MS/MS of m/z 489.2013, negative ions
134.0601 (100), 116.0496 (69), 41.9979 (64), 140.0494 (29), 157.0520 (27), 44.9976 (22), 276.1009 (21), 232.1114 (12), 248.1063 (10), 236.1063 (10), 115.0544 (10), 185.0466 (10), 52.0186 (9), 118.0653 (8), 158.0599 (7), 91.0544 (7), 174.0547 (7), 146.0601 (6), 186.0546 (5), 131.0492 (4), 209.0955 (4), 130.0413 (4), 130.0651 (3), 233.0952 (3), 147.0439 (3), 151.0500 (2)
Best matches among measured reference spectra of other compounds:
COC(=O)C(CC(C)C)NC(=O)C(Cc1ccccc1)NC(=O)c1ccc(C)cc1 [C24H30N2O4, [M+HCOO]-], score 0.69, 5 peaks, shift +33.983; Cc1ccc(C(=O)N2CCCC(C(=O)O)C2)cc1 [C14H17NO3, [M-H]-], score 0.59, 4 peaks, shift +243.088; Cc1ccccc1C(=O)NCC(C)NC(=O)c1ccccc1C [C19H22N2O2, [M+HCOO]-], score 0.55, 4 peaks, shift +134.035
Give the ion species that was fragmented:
[M+HCOO]-
Molecular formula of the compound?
C27H28N2O4
What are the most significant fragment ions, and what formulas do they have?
140.0494 C10H6N-, 134.0601 C8H8NO-, 116.0496 C8H6N-, 44.9976 CHO2-, 41.9979 CNO-
Determine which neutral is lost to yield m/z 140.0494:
C18H23NO6
Which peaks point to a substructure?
41.9979 = cyanate
Q: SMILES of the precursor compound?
COC(=O)C(Cc1ccccc1)NC(=O)C(Cc1ccccc1)NC(=O)c1ccc(C)cc1
Instrument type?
Orbitrap ID-X
Energy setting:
NCE 60
